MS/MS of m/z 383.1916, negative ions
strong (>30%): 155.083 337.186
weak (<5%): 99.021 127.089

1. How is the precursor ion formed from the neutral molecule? [M+HCOO]-
2. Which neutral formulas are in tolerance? C14H25F3N4O2 (+1.3 ppm), C11H27ClN8O2 (-3.4 ppm), C13H31N4O2PS (+8.5 ppm); 30 CHNOPSFCl formulas within 10 ppm
3. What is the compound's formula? C14H25F3N4O2
4. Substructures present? amide; tertiary amine; urea; piperazine; trifluoromethyl
5. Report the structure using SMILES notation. N(CC(=O)NC(C)(C)C)C(=O)N1CCN(CC(F)(F)F)C(C)C1
6. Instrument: Bruker timsTOF Pro 2
7. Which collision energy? stepped 20/40/60 eV
8. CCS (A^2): 185.5
